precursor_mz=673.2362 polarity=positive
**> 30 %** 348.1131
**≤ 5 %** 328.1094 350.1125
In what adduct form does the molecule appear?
[2M+Na]+
So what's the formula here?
C15H17F2N3O3
Instrument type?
Bruker timsTOF Pro 2
Energy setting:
40 eV
CCS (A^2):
247.0
